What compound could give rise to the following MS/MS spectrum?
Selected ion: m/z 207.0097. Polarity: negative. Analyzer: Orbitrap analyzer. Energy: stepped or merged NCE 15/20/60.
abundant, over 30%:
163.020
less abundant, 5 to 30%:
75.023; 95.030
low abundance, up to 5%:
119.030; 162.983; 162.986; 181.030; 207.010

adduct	[M-H]-
neutral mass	208.0172
precursor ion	C10H4FO4-
formula	C10H5FO4
rdbe	8
groups	carboxylic acid; benzene ring; aryl fluoride
smiles	c12cc(F)ccc1c(=O)cc(C(=O)O)o2
